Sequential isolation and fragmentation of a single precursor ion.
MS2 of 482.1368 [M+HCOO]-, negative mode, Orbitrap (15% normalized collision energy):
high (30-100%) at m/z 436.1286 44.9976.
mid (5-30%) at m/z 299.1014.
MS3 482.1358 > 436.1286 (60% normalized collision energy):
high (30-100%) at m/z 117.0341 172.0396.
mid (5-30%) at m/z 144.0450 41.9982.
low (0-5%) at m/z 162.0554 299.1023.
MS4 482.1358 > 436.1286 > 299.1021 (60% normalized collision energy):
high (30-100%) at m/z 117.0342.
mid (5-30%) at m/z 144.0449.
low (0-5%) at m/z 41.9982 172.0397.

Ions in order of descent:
C24H21FN3O7- -(CH2O2)-> C23H19FN3O5-
Formula: C23H20FN3O5
Smiles: O=C(Cn1c(=O)n(-c2ccc(F)cc2)c(=O)c2oc3ccccc3c21)NCC1CCCO1
